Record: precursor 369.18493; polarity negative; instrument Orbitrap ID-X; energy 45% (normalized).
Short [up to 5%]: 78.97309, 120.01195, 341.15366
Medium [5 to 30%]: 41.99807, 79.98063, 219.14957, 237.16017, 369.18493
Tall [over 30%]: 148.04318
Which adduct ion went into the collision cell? [M-H]-. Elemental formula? C18H30N2O4S. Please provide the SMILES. O=C(NC1CCC(C(=O)NS(=O)(=O)CC2CCC2)CC1)C1CCCC1. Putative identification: N-cyclobutylmethanesulfonyl-4-cyclopentaneamidocyclohexane-1-carboxamide.
